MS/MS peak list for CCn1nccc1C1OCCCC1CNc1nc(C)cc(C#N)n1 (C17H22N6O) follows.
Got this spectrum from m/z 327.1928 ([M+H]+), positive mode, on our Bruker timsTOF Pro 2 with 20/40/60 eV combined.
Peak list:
81.045:4[C4H5N2+] 105.046:4[C6H5N2+] 109.077:5[C6H9N2+] 135.092:5[C8H11N2+] 147.067:38[C7H7N4+] 181.134:100[C10H17N2O+] 193.134:9[C11H17N2O+] 327.193:9[C17H23N6O+]
CCS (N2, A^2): 172.4
